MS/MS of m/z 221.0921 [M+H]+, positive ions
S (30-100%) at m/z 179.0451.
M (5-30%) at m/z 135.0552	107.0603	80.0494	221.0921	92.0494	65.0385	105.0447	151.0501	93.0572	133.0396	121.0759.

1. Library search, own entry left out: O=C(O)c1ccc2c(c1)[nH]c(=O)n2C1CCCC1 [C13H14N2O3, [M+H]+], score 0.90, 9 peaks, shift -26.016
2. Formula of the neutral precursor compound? C11H12N2O3
3. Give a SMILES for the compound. CC(C)n1c(=O)[nH]c2ccc(C(=O)O)cc21
4. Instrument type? Orbitrap ID-X, MSn scans merged into one pseudo-MS2
5. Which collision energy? stepped or merged NCE 20/30/40/60
